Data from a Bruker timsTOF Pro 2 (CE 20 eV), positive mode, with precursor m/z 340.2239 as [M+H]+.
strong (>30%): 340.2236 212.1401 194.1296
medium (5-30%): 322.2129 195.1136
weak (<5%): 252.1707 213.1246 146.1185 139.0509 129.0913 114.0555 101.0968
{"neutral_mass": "339.2158", "candidate_formulas": "C18H25N7 (-1.5 ppm), C17H29N3O4 (+2.4 ppm), C15H28F3N3O2 (+9.6 ppm); 24 CHNOPSFCl formulas within 10 ppm", "formula": "C17H29N3O4", "precursor_ion": "C17H30N3O4+", "fragments": "322.2129 C17H28N3O3+, 212.1401 C10H18N3O2+, 195.1136 C10H15N2O2+, 194.1296 C10H16N3O+, 146.1185 C7H16NO2+", "smiles": "CC(C)(C)c1noc(CCCC(=O)NC(C)(C)C(C)(C)C(=O)O)n1"}
